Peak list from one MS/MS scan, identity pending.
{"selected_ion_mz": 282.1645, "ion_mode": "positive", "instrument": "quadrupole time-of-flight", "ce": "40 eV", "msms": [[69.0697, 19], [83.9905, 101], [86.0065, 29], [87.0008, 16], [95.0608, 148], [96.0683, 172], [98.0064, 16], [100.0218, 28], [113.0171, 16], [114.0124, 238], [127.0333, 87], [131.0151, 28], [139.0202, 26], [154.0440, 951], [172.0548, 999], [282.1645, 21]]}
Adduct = [M+H]+
Neutral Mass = 281.1562
Formula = C14H23N3OS
Smiles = CC1CCCC(CSc2nnc(CO)n2C2CC2)C1
